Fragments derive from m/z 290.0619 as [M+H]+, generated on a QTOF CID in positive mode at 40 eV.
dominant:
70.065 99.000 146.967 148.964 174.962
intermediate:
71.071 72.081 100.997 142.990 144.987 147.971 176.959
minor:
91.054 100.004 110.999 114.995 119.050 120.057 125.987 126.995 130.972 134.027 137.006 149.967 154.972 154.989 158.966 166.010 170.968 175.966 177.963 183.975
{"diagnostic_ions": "70.065 = pyrrolinium (proline/pyrrolidine immonium)", "formula": "C12H16ClNO3S", "name": "1-(5-chloro-2-ethoxybenzenesulfonyl)pyrrolidine", "smiles": "CCOc1ccc(Cl)cc1S(=O)(=O)N1CCCC1"}
